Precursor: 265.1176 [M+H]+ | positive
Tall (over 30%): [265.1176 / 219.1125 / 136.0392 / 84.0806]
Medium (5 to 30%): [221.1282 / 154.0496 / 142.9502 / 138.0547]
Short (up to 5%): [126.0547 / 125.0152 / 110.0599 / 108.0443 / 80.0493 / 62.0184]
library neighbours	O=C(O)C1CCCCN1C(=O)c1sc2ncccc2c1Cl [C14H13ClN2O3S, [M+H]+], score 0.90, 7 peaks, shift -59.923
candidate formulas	C7H17N6O3P (+1.3 ppm), C13H16N2O4 (-2.6 ppm), C13H19ClF2O (+4.1 ppm); 9 CHNOPSFCl formulas within 5 ppm
formula	C13H16N2O4
fragments	221.1282 C12H17N2O2+, 219.1125 C12H15N2O2+, 154.0496 C7H8NO3+, 138.0547 C7H8NO2+, 136.0392 C7H6NO2+, 110.0599 C6H8NO+, 84.0806 C5H10N+, 80.0493 C5H6N+
smiles	Cn1ccc(C(=O)N2CCCCC2C(=O)O)cc1=O
instrument	Orbitrap ID-X
collision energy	NCE 30%
